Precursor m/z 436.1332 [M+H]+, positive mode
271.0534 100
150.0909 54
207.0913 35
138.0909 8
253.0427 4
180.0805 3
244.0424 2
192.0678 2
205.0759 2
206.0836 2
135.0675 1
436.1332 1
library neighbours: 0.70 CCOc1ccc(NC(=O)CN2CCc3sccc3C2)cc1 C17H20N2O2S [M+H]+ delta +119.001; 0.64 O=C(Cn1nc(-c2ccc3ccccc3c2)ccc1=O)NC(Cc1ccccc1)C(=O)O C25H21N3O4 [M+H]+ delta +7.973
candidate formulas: C18H24F2NO7P (+0.2 ppm), C16H26F4NO4PS (+0.7 ppm), C23H21N3O4S (+1.5 ppm), C18H19ClF5N5 (+2.3 ppm), C21H24ClFN3O2P (-4.5 ppm); 113 CHNOPSFCl formulas within 5 ppm
formula: C23H21N3O4S
fragments: 271.0534 C14H11N2O2S+; 253.0427 C14H9N2OS+; 207.0913 C14H11N2+; 150.0909 C9H12NO+; 138.0909 C8H12NO+
smiles: COc1ccc(C)cc1NC(=O)CN1N=C(c2ccccc2)c2ccccc2S1(=O)=O
instrument: Orbitrap ID-X
collision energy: NCE 30%
